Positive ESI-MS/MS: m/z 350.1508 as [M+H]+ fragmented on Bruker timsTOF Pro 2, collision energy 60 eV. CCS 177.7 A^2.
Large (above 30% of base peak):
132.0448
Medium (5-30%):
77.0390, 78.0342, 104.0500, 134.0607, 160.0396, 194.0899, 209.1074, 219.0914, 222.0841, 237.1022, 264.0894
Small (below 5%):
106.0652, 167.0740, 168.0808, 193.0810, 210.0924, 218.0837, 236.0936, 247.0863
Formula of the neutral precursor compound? C20H19N3O3
Connectivity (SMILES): c1ccc(NC(=O)c2cc3nc(C)ccc3o2)cc1CN1CCCC1=O
